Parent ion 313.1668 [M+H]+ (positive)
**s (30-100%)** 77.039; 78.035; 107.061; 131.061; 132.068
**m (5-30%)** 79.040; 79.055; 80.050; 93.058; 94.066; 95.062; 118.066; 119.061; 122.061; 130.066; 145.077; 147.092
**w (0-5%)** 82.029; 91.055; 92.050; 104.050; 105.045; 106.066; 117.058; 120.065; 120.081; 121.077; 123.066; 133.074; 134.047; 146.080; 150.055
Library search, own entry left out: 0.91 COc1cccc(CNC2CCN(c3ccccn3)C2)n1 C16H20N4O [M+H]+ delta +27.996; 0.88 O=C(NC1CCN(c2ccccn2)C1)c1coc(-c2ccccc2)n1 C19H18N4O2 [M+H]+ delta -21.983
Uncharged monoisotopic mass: 312.1586
Best-fit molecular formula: C17H20N4O2
Annotate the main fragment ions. 132.068 C8H8N2+, 107.061 C6H7N2+, 78.035 C5H4N+
Structure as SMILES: CCc1cc(C(=O)NC2CCN(c3ccccn3)C2)cc(=O)[nH]1
Instrument: Bruker timsTOF Pro 2
Collision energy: 60 eV
Collision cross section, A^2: 182.4
